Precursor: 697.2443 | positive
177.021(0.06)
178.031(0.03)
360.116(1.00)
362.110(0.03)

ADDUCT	[2M+Na]+
FORMULA	C16H20FN3O2S
RDBE	8
GROUPS	amide, tertiary amine, pyrrolidine, thiophene
SMILES	Cc1cc(CN2CC(F)CC2CNC(=O)Cc2cccs2)on1
INSTRUMENT	Bruker timsTOF Pro 2
COLLISION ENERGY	20/40/60 eV combined
CCS	244.6
